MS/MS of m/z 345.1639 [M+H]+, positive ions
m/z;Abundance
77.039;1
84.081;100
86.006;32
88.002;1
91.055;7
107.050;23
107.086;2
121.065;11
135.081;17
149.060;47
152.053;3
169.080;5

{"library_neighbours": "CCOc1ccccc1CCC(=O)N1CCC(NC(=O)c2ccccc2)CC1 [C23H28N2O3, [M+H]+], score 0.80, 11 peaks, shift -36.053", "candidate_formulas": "C14H27F2O5P (+0.6 ppm), C19H24N2O2S (+2.3 ppm), C9H22F2N8O2S (+3.4 ppm), C10H21N10O2P (-5.9 ppm), C21H22F2O2 (-6.3 ppm); 64 CHNOPSFCl formulas within 10 ppm", "formula": "C19H24N2O2S", "diagnostic_ions": "91.055 = benzyl/tropylium; 84.081 = tetrahydropyridinium (piperidine type)", "smiles": "CCOc1ccccc1CCC(=O)N1CCCCC1c1nccs1", "instrument": "Bruker timsTOF Pro 2", "collision_energy": "40 eV", "ccs": "174.5"}
